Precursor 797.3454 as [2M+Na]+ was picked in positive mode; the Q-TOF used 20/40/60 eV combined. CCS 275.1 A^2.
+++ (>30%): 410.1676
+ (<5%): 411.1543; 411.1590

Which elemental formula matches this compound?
C18H24F3N3O3
